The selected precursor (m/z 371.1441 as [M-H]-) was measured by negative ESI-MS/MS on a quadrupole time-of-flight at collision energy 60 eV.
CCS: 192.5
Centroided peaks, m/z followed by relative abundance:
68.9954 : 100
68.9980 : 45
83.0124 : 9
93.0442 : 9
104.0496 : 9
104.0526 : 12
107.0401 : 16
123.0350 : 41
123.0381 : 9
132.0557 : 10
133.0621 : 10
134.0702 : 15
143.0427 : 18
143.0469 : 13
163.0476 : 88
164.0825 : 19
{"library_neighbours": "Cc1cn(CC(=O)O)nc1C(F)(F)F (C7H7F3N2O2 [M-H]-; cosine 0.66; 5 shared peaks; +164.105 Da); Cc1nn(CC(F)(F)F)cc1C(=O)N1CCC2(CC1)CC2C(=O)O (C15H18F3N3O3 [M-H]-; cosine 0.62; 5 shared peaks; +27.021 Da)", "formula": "C15H19F3N6O2", "fragments": "163.0476 C6H6F3N2-, 123.0350 C6H4FN2-, 68.9954 CF3-", "groups": "amide, methoxy, pyrazole, trifluoromethyl", "smiles": "COCc1nc2n(n1)CC(NC(=O)c1cn(CC(F)(F)F)nc1C)CC2"}
